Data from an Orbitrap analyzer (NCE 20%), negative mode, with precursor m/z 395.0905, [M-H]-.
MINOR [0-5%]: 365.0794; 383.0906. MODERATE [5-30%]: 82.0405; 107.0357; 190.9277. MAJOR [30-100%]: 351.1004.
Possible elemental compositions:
C12H14FN10O3P (+1.5 ppm), C19H14F2N6S (+2.3 ppm), C12H18ClF5N4O3 (-2.5 ppm), C20H17ClN4O3 (-2.9 ppm); 102 CHNOPSFCl formulas within 5 ppm
Which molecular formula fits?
C20H17ClN4O3
What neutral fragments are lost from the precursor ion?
CH2O (formaldehyde) to 365.0794, CO2 (carbon dioxide) to 351.1004
Putative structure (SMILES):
COc1ccc2c(c1)C(c1ccc(Cl)cc1)=NC(CC(=O)O)c1nnc(C)n1-2
Compound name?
I-BET762 carboxylic acid
